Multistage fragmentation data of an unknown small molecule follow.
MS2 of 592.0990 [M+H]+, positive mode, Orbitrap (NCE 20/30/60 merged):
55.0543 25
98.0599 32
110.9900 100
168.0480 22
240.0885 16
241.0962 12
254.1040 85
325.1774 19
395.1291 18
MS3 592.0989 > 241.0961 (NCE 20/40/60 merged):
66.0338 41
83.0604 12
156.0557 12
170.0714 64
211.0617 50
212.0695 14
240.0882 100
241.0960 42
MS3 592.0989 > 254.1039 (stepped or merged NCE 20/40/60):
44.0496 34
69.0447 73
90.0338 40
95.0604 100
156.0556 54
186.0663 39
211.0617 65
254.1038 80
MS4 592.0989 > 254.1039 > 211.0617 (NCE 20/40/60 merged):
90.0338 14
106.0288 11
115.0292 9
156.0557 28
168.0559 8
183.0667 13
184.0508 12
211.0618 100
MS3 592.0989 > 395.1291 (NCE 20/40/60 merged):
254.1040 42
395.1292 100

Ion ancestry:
C23H27IN7O2S+ -(C4H8IN)-> C19H19N6O2S+
What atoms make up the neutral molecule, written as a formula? C23H26IN7O2S
What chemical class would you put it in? Benzene and substituted derivatives / N-phenylureas
Structural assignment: O=C(NCCCNc1nc(Nc2cccc(NC(=O)N3CCCC3)c2)ncc1I)c1cccs1
